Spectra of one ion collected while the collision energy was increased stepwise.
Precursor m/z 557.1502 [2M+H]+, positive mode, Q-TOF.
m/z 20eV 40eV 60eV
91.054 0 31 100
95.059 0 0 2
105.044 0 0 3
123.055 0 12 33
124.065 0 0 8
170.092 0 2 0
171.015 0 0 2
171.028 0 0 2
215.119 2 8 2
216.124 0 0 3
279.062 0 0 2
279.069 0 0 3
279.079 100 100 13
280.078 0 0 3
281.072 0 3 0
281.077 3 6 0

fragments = 123.055 C6H7N2O+; 91.054 C7H7+
formula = C13H14N2O3S
smiles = C(c1ccccc1)S(=O)(=O)NCc1ccnc(O)c1
